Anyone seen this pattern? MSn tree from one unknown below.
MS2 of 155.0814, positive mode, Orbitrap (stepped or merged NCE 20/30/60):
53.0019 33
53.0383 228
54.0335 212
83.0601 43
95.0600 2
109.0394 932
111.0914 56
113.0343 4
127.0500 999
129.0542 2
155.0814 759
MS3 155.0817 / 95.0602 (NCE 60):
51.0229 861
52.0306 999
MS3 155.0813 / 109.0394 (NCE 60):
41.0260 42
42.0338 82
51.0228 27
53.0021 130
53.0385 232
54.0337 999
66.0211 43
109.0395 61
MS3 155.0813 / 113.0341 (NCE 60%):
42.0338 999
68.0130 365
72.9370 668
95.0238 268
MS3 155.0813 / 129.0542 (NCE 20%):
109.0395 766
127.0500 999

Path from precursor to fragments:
C7H11N2O2+, minus C2H4O2 gives C5H7N2+
C7H11N2O2+, minus C2H6O gives C5H5N2O+
C7H11N2O2+, minus C3H6 gives C4H5N2O2+
1. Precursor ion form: [M+H]+
2. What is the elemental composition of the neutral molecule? C7H10N2O2
3. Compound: 1-Ethyl-3-methyl-1H-pyrazole-5-carboxylic acid
4. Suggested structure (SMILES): CCn1nc(C)cc1C(=O)O
